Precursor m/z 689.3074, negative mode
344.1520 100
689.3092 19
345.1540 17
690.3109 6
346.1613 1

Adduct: [2M-H]-
Formula: C19H23NO5
Instrument: Bruker timsTOF Pro 2
Collision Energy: 20 eV
Ccs: 255.2
